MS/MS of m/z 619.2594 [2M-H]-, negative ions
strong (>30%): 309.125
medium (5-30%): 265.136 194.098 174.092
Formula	C15H19FN2O4
Smiles	CC(C)CC(=O)Nc1ccc(C(=O)NC(C)C(=O)O)cc1F
Instrument	Bruker timsTOF Pro 2
Collision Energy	20/40/60 eV combined
Ccs	250.0
